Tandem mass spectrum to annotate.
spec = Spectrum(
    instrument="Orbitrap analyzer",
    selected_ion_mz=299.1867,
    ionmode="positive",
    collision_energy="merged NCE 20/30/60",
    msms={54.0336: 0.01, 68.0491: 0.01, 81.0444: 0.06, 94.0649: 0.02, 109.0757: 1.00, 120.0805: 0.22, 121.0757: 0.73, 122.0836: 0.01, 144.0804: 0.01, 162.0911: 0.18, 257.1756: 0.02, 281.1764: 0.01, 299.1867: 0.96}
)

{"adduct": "[M+H]+", "formula": "C17H22N4O", "rdbe": "9", "smiles": "CC(=O)Nc1cccc(C(C)NCc2cnc3n2CCC3)c1"}
